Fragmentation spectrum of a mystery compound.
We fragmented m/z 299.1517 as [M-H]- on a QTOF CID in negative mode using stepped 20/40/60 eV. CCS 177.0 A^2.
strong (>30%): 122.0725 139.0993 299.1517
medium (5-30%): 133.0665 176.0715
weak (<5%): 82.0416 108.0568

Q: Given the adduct [M-H]-, what is the neutral mass? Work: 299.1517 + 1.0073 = 300.1590 Da.
Accurate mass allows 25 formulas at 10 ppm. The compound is C16H20N4O2 (+1.2 ppm, 9 rings plus double bonds).
Reading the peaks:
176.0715 C10H10NO2-, loss of C6H9N3
139.0993 C6H11N4-, loss of C10H8O2
133.0665 C9H9O-, loss of C7H10N4O
122.0725 C6H8N3-, loss of C10H11NO2
82.0416 C3H4N3-, loss of C13H15NO2
These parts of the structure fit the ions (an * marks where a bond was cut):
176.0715 *NC(=O)C1CCOc2ccccc21
139.0993 *NC(CC)c1nc(C)n[nH]1
133.0665 *C1CCOc2ccccc21
122.0725 *C(CC)c1nc(C)n[nH]1
Output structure CCC(NC(=O)C1CCOc2ccccc21)c1nc(C)n[nH]1, formula C16H20N4O2.
